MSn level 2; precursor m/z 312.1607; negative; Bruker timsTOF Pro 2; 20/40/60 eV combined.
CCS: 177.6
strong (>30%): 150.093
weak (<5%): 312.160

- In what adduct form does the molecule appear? [M-H]-
- Formula: C19H23NO3
- Give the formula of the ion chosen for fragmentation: C19H22NO3-
- Major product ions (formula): 150.093 C9H12NO-
- Structure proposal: CC(CNC(=O)C1CC2C=CC1CC2)(C(=O)O)c1ccccc1
- Which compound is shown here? rac-3-{[(1R,2R,4R)-bicyclo[2.2.2]oct-5-en-2-yl]formamido}-2-methyl-2-phenylpropanoic acid
